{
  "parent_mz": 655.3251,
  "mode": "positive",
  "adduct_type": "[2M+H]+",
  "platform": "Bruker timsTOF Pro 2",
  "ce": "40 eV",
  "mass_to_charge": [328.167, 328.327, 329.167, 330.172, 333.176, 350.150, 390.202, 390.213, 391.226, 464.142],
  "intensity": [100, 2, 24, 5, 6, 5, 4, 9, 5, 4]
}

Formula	C18H21N3O3
Fragments	328.167 C18H22N3O3+
